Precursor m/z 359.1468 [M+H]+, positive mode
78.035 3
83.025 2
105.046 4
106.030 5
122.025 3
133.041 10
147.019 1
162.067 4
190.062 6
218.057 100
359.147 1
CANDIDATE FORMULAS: C13H27O9P (+0.7 ppm), C16H18N6O4 (+1.6 ppm), C9H15F5N10 (-1.7 ppm), C8H19F5N6O4 (+2.0 ppm); 84 CHNOPSFCl formulas within 10 ppm
FORMULA: C16H18N6O4
FRAGMENTS: 218.057 C10H8N3O3+; 190.062 C9H8N3O2+; 162.067 C8H8N3O+; 133.041 C7H5N2O+; 122.025 C6H4NO2+; 106.030 C6H4NO+; 105.046 C6H5N2+; 78.035 C5H4N+
SMILES: n1c(C)noc1C(C)N(C)C(=O)c1ccc(OCc2nc(C)no2)nc1
INSTRUMENT: Bruker timsTOF Pro 2
COLLISION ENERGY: stepped 20/40/60 eV
CCS: 186.4
